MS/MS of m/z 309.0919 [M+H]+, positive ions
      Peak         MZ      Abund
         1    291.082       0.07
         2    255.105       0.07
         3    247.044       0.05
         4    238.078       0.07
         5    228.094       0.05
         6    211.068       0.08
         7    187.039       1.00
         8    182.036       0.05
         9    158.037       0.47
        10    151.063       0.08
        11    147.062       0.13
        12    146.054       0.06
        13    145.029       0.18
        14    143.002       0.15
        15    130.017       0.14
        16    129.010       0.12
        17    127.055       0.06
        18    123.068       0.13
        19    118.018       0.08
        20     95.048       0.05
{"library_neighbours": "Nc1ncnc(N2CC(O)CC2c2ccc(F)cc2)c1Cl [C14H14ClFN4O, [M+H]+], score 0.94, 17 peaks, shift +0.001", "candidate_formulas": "C11H14F6O3 (-0.3 ppm), C11H17FN2O5S (+1.3 ppm), C14H14ClFN4O (+2.0 ppm), C11H20N2O4S2 (-5.9 ppm); 63 CHNOPSFCl formulas within 10 ppm", "formula": "C14H14ClFN4O", "fragments": "238.078 C14H9FN3+, 187.039 C6H8ClN4O+, 147.062 C10H8F+", "groups": "alcohol, benzene ring, pyrrolidine, pyrimidine, aryl fluoride, aryl chloride", "smiles": "C1(c2cccc(F)c2)CC(O)CN1c1ncnc(N)c1Cl", "name": "1-(6-amino-5-chloropyrimidin-4-yl)-5-(3-fluorophenyl)pyrrolidin-3-ol", "instrument": "Bruker timsTOF Pro 2", "collision_energy": "40 eV", "ccs": "168.6"}
